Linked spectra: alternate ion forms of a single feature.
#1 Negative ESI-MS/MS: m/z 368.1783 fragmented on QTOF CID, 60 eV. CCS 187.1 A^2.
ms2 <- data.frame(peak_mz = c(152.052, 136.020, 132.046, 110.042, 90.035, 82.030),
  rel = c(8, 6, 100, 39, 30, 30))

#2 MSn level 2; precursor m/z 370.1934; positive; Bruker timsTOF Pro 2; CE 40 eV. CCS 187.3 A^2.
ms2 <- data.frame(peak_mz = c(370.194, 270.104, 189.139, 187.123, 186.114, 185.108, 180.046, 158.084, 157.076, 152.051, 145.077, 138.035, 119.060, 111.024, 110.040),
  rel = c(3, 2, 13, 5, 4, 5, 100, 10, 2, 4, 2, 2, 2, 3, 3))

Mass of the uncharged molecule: 369.1856 from 368.1783 as [M-H]-, 369.1861 from 370.1934 as [M+H]+.
formula: C21H24FN3O2
fragments: from the [M-H]- precursor, 152.052 C8H7FNO-; 136.020 C7H3FNO-; 132.046 C8H6NO-; 110.042 C6H5FN-; 90.035 C6H4N-
smiles: CC(=O)Nc1ccc(F)c(C(=O)Nc2ccccc2N2CCCCCC2)c1
